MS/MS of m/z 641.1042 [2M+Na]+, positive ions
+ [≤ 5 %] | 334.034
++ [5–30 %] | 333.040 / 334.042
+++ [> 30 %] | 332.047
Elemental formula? C16H11N3O2S
Ion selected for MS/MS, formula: C32H22N6NaO4S2+
Which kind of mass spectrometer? Bruker timsTOF Pro 2
CE: 40 eV
CCS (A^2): 229.7
